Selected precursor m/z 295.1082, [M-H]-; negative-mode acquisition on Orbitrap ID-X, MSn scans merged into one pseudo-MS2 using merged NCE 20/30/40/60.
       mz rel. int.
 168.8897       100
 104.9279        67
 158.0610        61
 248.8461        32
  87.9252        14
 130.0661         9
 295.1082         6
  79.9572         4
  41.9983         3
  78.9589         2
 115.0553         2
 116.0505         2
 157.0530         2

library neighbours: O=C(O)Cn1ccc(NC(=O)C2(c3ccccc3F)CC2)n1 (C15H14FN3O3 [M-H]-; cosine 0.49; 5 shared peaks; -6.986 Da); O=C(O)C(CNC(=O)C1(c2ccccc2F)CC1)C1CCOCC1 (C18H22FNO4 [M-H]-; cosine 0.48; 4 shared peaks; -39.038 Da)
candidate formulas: C13H20F3O2P (+0.6 ppm), C17H16N2O3 (-2.1 ppm), C12H25ClN2S2 (+2.4 ppm), C9H18ClFN6O2 (-3.1 ppm); 17 CHNOPSFCl formulas within 5 ppm
formula: C17H16N2O3
diagnostic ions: 41.9983 = cyanate
rdbe: 11
class: Organoheterocyclic compounds > Indoles and derivatives > Indolines
smiles: Cc1c[nH]c(C=C2C(=O)Nc3ccccc32)c1CCC(=O)O
